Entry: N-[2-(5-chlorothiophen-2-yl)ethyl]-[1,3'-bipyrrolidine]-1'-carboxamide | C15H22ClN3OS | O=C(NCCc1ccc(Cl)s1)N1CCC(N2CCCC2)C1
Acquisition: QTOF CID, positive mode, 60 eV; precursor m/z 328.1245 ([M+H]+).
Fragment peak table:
70.0651 39 "C4H8N+"
84.0807 36 "C5H10N+"
96.0810 26 "C6H10N+"
97.0399 21 "C4H5N2O+"
110.0188 15 "C6H6S+"
113.1077 18 "C6H13N2+"
124.1123 31 "C8H14N+"
139.0871 100 "C7H11N2O+"
Collision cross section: 166.1
